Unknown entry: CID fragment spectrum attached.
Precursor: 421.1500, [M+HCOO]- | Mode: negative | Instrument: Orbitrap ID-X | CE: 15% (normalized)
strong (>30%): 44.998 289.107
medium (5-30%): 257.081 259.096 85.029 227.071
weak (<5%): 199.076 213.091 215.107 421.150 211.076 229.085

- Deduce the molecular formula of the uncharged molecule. C20H24O7
- Structural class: Prenol lipids / Terpene lactones
- Candidate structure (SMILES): C1(CO)=CC2OC(=O)C(=C)C2C(OC)C(OC(=O)C(=C)C)C(C=O)=CCC1
